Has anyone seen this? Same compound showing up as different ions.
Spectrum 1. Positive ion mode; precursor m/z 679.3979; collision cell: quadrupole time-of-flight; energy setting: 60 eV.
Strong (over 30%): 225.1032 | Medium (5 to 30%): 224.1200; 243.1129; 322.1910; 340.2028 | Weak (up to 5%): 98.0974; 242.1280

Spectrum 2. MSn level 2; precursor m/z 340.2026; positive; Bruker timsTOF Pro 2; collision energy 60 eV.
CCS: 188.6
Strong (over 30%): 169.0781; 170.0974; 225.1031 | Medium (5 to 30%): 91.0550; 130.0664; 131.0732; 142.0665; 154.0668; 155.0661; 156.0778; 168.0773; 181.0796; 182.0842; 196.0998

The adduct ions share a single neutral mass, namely 339.1953 from 679.3979 as [2M+H]+, 339.1953 from 340.2026 as [M+H]+.
FORMULA	C20H25N3O2
FRAGMENTS	from the [M+H]+ precursor, 225.1031 C14H13N2O+, 196.0998 C13H12N2+, 182.0842 C12H10N2+, 169.0781 C11H9N2+, 91.0550 C7H7+
SMILES	Cc1ccccc1-n1nc(C(=O)NC2CCCCC2O)c2c1CCC2
NAME	N-[(1S,2S)-2-hydroxycyclohexyl]-1-(2-methylphenyl)-1H,4H,5H,6H-cyclopenta[c]pyrazole-3-carboxamide
